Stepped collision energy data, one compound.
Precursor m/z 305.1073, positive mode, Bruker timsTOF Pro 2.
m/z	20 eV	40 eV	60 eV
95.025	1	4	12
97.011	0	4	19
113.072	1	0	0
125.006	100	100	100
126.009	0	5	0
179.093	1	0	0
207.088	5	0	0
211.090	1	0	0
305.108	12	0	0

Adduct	[M+H]+
Fragments	125.006 C6H5OS+; 97.011 C5H5S+; 95.025 C4H3N2O+
Formula	C14H16N4O2S
Name	1-(5-methylthiophene-2-carbonyl)-4-(1H-pyrazole-3-carbonyl)piperazine
Smiles	Cc1ccc(C(=O)N2CCN(C(=O)c3cc[nH]n3)CC2)s1
